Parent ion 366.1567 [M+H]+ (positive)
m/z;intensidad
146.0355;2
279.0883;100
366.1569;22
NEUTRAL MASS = 365.1488
FORMULA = C19H19N5O3
NAME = N-[4-methyl-3-(morpholine-4-carbonyl)phenyl]imidazo[1,2-a]pyrimidine-2-carboxamide
SMILES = Cc1ccc(NC(=O)c2cn3cccnc3n2)cc1C(=O)N1CCOCC1
INSTRUMENT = Bruker timsTOF Pro 2
COLLISION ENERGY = 20 eV
CCS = 186.3
